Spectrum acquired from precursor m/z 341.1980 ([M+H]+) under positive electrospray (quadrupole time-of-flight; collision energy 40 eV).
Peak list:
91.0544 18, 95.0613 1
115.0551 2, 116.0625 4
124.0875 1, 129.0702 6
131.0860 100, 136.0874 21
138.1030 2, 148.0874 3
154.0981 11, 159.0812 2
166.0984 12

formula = C19H24N4O2
smiles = C(NC(=O)C1(c2ccccc2C)CC1)C1CCOC1c1nnc(C)[nH]1
name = N-{[(2S,3S)-2-(5-methyl-4H-1,2,4-triazol-3-yl)oxolan-3-yl]methyl}-1-(2-methylphenyl)cyclopropane-1-carboxamide
